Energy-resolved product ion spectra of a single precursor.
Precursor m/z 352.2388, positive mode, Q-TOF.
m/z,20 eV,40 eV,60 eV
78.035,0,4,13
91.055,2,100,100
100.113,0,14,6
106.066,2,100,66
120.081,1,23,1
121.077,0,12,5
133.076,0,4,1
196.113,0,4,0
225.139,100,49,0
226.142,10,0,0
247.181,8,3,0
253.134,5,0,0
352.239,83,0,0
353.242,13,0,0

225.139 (C15H17N2+) rules the low-energy spectrum, and 91.055 (C7H7+) rules the high-energy one.
Q: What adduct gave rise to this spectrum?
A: [M+H]+
Q: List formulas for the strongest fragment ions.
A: 225.139 C15H17N2+; 121.077 C7H9N2+; 120.081 C8H10N+; 106.066 C7H8N+; 100.113 C6H14N+; 91.055 C7H7+; 78.035 C5H4N+
Q: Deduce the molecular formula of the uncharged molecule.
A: C22H29N3O
Q: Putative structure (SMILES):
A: CC(c1ccccn1)N(CC(=O)N1CCCCCC1)Cc1ccccc1
Q: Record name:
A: 1-(azepan-1-yl)-2-{benzyl[1-(pyridin-2-yl)ethyl]amino}ethan-1-one
